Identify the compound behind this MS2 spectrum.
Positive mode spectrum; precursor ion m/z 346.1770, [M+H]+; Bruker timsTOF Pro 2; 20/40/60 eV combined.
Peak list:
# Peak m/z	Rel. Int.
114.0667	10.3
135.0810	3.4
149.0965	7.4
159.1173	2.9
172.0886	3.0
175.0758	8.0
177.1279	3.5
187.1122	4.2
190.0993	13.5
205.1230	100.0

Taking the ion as [M+H]+, the neutral mass is 346.1770 - 1.0073 = 345.1697 Da.
10 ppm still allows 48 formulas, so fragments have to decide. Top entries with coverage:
C18H23N3O4 +2.5 ppm, 100%
C16H20FN7O -4.7 ppm, 100%
C12H24N7O3P +5.5 ppm, 100%
C11H20FN9O3 +7.0 ppm, 100%
C9H22F3N9S +7.6 ppm, 100%
Rather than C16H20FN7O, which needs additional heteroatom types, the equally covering C18H23N3O4 is selected (+2.5 ppm, RDBE 9).
Fragment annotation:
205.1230 C13H17O2+, loss of C5H7N3O2
187.1122 C13H15O+, loss of C5H9N3O3
175.0758 C11H11O2+, loss of C7H13N3O2
149.0965 C10H13O+, loss of C8H11N3O3
114.0667 C4H8N3O+, loss of C14H16O3
Here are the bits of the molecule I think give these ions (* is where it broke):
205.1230 *C1(C)CCc2c(C)c(O)c(C)c(C)c2O1
187.1122 *c1c(C)c(C)c2c(c1C)CCC(*)(C)O2
175.0758 *CCc1c(C)c(O)c(C)c(C)c1O*
149.0965 *Cc1c(*)c(C)c(C)c(O)c1C
Solution: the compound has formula C18H23N3O4 and SMILES COc1cn[nH]c1NC(=O)C1(C)CCc2c(C)c(O)c(C)c(C)c2O1.
No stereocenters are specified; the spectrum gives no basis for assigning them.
